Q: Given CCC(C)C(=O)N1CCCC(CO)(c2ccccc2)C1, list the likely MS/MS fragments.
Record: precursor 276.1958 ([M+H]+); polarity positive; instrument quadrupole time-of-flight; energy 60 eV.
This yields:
m/z  Abundance [%]  annotation
82.0657  10  C5H8N+
91.0550  100  C7H7+
103.0547  2  C8H7+
105.0704  4  C8H9+
115.0545  6  C9H7+
117.0713  4  C9H9+
127.0552  3  C10H7+
128.0632  8  C10H8+
129.0708  9  C10H9+
Collision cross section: 164.1
